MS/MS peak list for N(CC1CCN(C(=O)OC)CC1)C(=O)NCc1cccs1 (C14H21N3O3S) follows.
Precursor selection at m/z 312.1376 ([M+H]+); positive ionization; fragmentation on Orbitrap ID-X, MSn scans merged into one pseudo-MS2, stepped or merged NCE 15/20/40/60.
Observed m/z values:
large, above 30% of base peak:
53.039,97.010
medium, 5-30%:
44.979,154.086,167.081,199.108
small, below 5%:
68.979,141.102,156.102,171.113,197.092,214.119,312.137
